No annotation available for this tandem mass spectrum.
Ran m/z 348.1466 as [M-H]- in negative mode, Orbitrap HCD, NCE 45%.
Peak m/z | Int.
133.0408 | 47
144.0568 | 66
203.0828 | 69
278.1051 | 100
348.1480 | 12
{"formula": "C19H19N5O2", "smiles": "CC(C)C(=O)Nc1cccc(NC(=O)c2cccc(-c3ncn[nH]3)c2)c1"}
